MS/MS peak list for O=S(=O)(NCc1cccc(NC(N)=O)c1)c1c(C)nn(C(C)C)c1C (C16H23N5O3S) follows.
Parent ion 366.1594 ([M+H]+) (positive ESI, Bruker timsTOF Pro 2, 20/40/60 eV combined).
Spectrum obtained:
77.039 ... 0.08 = C6H5+
97.076 ... 0.09 = C5H9N2+
104.050 ... 0.06 = C7H6N+
106.065 ... 0.41 = C7H8N+
111.056 ... 0.02
132.045 ... 1.00 = C8H6NO+
149.072 ... 0.82 = C8H9N2O+
159.023 ... 0.38
201.070 ... 0.31
287.187 ... 0.12
307.086 ... 0.07 = C13H15N4O3S+
323.153 ... 0.25 = C15H23N4O2S+
324.113 ... 0.02 = C13H18N5O3S+
349.131 ... 0.04 = C16H21N4O3S+
366.160 ... 0.43 = C16H24N5O3S+
